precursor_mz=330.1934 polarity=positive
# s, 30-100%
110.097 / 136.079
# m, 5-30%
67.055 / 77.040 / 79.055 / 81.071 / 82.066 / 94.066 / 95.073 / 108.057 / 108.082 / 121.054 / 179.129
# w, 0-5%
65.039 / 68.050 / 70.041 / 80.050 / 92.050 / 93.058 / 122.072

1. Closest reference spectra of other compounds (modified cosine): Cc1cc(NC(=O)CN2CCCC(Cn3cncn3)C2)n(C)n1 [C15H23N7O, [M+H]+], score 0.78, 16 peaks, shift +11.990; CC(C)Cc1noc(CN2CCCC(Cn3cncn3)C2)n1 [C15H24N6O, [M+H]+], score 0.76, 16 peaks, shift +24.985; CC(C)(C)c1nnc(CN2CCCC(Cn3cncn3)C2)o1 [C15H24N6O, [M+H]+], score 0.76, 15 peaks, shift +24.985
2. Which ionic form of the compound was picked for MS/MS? [M+H]+
3. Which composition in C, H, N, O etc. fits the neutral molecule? C17H23N5O2
4. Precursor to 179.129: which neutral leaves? C8H9NO2
5. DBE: 9
6. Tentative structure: COc1ccc(NC(=O)CN2CCCC(Cn3cncn3)C2)cc1
7. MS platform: Bruker timsTOF Pro 2
8. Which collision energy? 60 eV
9. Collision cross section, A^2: 183.6
